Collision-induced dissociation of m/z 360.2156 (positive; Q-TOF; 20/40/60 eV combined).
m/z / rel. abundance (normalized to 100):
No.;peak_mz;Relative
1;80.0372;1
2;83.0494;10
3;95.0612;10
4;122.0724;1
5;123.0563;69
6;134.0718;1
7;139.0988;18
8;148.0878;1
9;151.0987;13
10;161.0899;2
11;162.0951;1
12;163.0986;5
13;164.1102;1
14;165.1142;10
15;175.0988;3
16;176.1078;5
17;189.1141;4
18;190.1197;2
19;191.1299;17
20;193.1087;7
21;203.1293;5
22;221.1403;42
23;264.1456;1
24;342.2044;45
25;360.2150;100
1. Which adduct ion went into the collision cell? [M+H]+
2. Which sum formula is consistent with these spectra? C17H25N7O2
3. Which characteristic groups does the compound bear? amide; pyrazole; pyrimidine
4. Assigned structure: Cc1cn(C)nc1C(=O)NC1CCOCC1Nc1cc(N(C)C)ncn1
